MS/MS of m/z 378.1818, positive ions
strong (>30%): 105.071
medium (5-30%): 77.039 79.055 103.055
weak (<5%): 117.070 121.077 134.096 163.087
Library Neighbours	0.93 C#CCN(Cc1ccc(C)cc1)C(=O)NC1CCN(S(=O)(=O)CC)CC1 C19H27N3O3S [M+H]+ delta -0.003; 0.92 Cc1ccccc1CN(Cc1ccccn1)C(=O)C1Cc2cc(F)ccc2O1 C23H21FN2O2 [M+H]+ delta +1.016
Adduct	[M+H]+
Formula	C22H23N3O3
Fragments	163.087 C9H11N2O+, 105.071 C8H9+, 103.055 C8H7+, 79.055 C6H7+, 77.039 C6H5+
Smiles	O=C1CCc2cc(NC(=O)C3CC(=O)N(CCc4ccccc4)C3)ccc2N1
Instrument	Bruker timsTOF Pro 2
Collision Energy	60 eV
Ccs	198.3
